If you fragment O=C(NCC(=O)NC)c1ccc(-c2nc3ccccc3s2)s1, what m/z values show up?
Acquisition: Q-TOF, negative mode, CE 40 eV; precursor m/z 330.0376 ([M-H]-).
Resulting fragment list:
113.0356 100
198.0414 7
215.9961 50
216.9910 13
Ion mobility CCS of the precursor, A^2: 194.0
